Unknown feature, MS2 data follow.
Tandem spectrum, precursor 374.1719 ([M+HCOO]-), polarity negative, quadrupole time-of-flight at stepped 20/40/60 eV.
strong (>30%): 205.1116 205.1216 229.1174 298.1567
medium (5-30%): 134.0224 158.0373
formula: C18H23N3O3
smiles: c1cc(NC(=O)CC(C)(C)C)ccc1OCc1noc(C2CC2)n1
